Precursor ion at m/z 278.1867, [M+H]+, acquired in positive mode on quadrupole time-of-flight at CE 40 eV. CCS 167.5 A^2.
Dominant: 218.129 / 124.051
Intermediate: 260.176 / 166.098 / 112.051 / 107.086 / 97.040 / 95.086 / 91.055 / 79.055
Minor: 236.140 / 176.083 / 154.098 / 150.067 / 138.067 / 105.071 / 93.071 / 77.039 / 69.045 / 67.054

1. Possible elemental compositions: C15H23N3O2 (+1.4 ppm), C12H24FN3O3 (-2.7 ppm), C13H28NO3P (-4.5 ppm); 7 CHNOPSFCl formulas within 10 ppm
2. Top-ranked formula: C15H23N3O2
3. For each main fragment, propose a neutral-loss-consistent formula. 218.129 C12H16N3O+, 166.098 C8H12N3O+, 124.051 C5H6N3O+
4. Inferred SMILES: CCCOc1nccnc1N1CC2CCC(O)CC2C1
5. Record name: rac-(3aR,5R,7aS)-2-(3-propoxypyrazin-2-yl)-octahydro-1H-isoindol-5-ol
